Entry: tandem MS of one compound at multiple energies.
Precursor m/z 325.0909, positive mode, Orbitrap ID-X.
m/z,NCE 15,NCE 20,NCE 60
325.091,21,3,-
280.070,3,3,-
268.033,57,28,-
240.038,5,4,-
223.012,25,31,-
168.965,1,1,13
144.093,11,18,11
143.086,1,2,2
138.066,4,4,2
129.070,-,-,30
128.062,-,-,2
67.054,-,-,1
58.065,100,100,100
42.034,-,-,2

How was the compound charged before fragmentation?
[M+H]+
Formula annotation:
C15H21BrN2O
Identify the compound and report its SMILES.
CC(C)(N)C(=O)NCC1(Cc2cccc(Br)c2)CC1
